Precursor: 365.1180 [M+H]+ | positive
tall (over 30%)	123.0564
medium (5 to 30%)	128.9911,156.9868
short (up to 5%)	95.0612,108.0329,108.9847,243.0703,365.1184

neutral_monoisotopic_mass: 364.1102. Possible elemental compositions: C18H22ClN2O2P (-0.1 ppm), C17H18ClFN4O2 (+1.4 ppm), C12H18ClF5N4O (+4.9 ppm); 123 CHNOPSFCl formulas within 10 ppm. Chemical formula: C17H18ClFN4O2. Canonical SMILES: CCc1[nH]ncc1C(=O)N1CCN(C(=O)c2ccc(F)cc2Cl)CC1. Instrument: Bruker timsTOF Pro 2. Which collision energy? 20/40/60 eV combined. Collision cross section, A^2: 187.1.
